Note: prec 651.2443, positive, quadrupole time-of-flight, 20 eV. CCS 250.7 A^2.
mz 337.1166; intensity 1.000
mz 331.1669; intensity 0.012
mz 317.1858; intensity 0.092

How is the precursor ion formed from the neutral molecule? [2M+Na]+. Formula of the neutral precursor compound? C17H18N2O4. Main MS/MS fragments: 337.1166 C17H18N2NaO4+.
